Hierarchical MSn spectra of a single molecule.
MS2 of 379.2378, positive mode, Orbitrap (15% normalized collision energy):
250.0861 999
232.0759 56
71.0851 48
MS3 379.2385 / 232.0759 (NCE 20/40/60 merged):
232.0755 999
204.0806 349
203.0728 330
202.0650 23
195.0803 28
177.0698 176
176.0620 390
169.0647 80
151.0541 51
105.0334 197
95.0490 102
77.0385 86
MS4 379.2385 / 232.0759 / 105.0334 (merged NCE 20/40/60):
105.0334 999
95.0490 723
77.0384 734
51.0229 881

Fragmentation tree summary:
C24H31N2O2+, minus C8H21NO gives C16H10NO+
{"adduct": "[M+NH4]+", "formula": "C24H27NO2", "class": "Benzene and substituted derivatives / Diphenylmethanes", "name": "Octocrylene", "smiles": "C(CCC)C(CC)COC(=O)C(C#N)=C(c1ccccc1)c1ccccc1"}
